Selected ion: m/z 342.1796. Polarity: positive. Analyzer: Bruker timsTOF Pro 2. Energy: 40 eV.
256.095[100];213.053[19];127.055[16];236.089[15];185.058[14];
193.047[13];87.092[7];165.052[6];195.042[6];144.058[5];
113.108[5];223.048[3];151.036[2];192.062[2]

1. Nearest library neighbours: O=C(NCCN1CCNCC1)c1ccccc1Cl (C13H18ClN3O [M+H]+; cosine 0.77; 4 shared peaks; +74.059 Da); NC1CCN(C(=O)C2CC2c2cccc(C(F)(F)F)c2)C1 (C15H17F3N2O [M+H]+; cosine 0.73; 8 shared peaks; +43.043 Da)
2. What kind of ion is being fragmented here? [M+H]+
3. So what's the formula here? C17H22F3N3O
4. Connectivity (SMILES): O=C(NCCN1CCNCC1)C1CC1c1ccc(C(F)(F)F)cc1
5. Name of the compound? N-[2-(piperazin-1-yl)ethyl]-2-[4-(trifluoromethyl)phenyl]cyclopropane-1-carboxamide
